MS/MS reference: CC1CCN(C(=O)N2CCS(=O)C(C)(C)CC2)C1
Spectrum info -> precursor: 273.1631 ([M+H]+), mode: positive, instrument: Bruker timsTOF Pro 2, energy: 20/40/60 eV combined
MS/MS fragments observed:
69.0704	14	C5H9+
76.0222	5	C2H6NS+
83.0494	7	C5H7O+
88.0220	51	C3H6NS+
112.0761	100	C6H10NO+
115.0578	5	C6H11S+
120.0115	3	C3H6NO2S+
132.0119	10	C4H6NO2S+
144.0842	13	C7H14NS+
170.0635	5	C8H12NOS+
188.0743	22	C8H14NO2S+
199.0898	5	C9H15N2OS+
205.1008	22	C8H17N2O2S+
217.1008	16	C9H17N2O2S+
255.1526	41	C13H23N2OS+
273.1633	79	C13H25N2O2S+
CCS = 160.4
